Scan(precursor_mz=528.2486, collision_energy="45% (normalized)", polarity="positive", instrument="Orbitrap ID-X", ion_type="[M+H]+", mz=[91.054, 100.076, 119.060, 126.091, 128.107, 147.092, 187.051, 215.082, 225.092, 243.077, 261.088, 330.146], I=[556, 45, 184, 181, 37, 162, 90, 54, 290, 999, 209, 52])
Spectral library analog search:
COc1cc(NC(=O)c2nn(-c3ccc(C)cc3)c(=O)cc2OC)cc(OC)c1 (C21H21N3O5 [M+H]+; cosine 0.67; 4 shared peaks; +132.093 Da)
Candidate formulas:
C31H33N3O5 (-1.3 ppm), C19H40ClF2N3O9 (-1.5 ppm), C31H39ClFNOS (-2.2 ppm), C19H36F3N9OS2 (-4.4 ppm); 147 CHNOPSFCl formulas within 5 ppm
Best-fit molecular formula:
C31H33N3O5
In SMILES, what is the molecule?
Cc1cc(C(O)=C2C(=O)C(=O)N(CCCN3CCOCC3)C2c2ccncc2)ccc1OCc1ccccc1
